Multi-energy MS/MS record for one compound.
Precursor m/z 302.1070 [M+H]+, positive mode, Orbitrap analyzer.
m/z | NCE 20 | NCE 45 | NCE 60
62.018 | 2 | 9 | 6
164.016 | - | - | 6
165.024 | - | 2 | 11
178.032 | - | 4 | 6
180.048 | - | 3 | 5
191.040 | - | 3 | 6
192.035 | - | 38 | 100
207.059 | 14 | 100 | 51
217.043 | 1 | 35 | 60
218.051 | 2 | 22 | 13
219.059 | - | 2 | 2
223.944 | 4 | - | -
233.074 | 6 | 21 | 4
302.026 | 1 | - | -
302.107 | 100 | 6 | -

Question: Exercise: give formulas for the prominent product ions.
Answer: 233.074 C12H13N2OS+; 217.043 C11H9N2OS+; 207.059 C10H11N2OS+
Question: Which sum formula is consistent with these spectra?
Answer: C14H15N5OS
Question: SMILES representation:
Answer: COc1ccc(C)c2sc(N3CC(n4nccn4)C3)nc12
